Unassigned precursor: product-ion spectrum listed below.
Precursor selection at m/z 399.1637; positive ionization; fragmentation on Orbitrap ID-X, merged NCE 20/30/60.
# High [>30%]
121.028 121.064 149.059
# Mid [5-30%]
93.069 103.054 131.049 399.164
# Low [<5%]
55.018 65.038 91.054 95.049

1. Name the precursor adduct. [M+H]+
2. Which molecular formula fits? C18H21F3N4O3
3. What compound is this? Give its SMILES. CCOc1ccccc1C(=O)N1CCC(n2nc(C(F)(F)F)n(C)c2=O)CC1
